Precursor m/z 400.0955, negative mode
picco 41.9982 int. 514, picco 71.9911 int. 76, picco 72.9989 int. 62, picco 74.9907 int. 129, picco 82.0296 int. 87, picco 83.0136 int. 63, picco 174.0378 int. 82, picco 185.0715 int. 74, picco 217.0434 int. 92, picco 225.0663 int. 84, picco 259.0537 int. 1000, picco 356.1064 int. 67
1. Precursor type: [M-H]-
2. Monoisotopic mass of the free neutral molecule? 401.1045
3. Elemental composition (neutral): C19H19N3O5S
4. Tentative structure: Cc1onc(-c2ccccc2)c1C(=O)NC1C(=O)N2C1SC(C)(C)C2C(=O)O
5. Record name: oxacillin
6. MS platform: Orbitrap ID-X, MSn scans merged into one pseudo-MS2
7. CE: stepped or merged NCE 15/20/40/60
